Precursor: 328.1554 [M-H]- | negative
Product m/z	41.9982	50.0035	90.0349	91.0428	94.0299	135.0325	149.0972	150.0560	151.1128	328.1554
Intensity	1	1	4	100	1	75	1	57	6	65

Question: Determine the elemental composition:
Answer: C19H23NO4
Question: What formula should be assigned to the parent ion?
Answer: C19H22NO4-
Question: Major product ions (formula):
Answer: 151.1128 C10H15O-; 150.0560 C8H8NO2-; 135.0325 C7H5NO2-; 91.0428 C6H5N-; 90.0349 C6H4N-
Question: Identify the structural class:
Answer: Benzenoids > Benzene and substituted derivatives
Question: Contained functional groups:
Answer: ester, amide, ketone, methoxy, benzene ring
Question: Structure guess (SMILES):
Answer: COC(=O)c1ccc(NC(=O)C23CCC(C)(C(=O)C2)C3(C)C)cc1
Question: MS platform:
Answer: Orbitrap ID-X, MSn scans merged into one pseudo-MS2
Question: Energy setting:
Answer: merged NCE 20/40/60
